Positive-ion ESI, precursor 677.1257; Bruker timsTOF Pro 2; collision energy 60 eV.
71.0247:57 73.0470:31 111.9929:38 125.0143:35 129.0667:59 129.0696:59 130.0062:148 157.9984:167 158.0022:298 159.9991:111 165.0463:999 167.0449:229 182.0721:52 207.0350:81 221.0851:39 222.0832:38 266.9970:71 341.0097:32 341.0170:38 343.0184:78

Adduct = [2M+H]+
Formula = C14H15ClN4O2S
Smiles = O=C(CSc1n[nH]c(=O)[nH]1)NC1CC(c2cccc(Cl)c2)C1
